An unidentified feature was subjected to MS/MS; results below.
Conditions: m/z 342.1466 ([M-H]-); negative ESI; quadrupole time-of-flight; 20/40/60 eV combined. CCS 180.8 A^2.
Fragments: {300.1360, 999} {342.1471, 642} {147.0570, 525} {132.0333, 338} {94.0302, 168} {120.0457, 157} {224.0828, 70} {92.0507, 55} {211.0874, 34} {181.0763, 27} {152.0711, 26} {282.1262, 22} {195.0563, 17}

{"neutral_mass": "343.1532", "precursor_ion": "C18H20N3O4-", "fragments": "300.1360 C16H18N3O3-, 224.0828 C13H10N3O-, 211.0874 C13H11N2O-, 147.0570 C8H7N2O-, 132.0333 C7H4N2O-, 120.0457 C7H6NO-, 94.0302 C5H4NO-, 92.0507 C6H6N-", "neutral_losses": "C2H2O (ketene) to 300.1360", "formula": "C18H21N3O4", "rdbe": "10", "groups": "amide; methoxy; benzene ring; pyridine", "smiles": "COCCn1cc(C(=O)Nc2ccccc2N(C)C(C)=O)ccc1=O"}
